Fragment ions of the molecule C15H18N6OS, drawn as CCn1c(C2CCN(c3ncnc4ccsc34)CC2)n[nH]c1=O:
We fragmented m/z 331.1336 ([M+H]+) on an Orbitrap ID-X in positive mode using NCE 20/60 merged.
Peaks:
331.133(100)[C15H19N6OS+] 303.102(22)[C13H15N6OS+] 245.085(8) 178.043(6)[C8H8N3S+] 164.028(26)[C7H6N3S+] 152.082(14)[C7H10N3O+] 152.028(15)[C6H6N3S+] 137.017(5)[C6H5N2S+]
